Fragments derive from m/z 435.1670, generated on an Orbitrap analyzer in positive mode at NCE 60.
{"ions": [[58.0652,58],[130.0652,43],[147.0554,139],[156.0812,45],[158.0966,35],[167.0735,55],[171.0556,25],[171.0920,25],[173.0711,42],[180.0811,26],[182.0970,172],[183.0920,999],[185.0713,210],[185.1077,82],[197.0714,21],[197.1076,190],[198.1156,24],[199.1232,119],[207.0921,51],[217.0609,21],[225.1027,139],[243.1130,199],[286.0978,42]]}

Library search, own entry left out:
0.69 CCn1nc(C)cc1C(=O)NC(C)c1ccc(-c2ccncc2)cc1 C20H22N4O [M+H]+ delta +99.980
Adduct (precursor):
[M+H]+
Monoisotopic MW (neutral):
434.1590
Possible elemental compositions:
C14H31ClN4O7S (-1.1 ppm), C22H30Cl2F2O2 (+1.5 ppm), C23H22N4O5 (+1.6 ppm), C17H29F3O7S (+2.6 ppm); 99 CHNOPSFCl formulas within 5 ppm
So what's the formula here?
C23H22N4O5
Which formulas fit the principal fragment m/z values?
243.1130 C14H15N2O2+, 185.0713 C11H9N2O+, 183.0920 C12H11N2+
What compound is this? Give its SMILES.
CC1(C)NC2N(C1=O)c1ccccc1C2(O)CC(C(=O)O)n1cnc2ccccc2c1=O
Annotated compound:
Tryptoquivaline Q
